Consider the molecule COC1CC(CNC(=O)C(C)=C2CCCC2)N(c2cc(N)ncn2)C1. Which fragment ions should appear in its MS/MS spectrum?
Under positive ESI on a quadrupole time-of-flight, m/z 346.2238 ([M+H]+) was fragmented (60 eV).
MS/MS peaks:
93.070 ... 201 <C7H9+>
95.086 ... 1000 <C7H11+>
135.067 ... 117 <C6H7N4+>
148.087 ... 58 <C8H10N3+>
175.098 ... 60 <C9H11N4+>
180.113 ... 81 <C9H14N3O+>
207.125 ... 77 <C10H15N4O+>
Ion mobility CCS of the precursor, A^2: 191.3
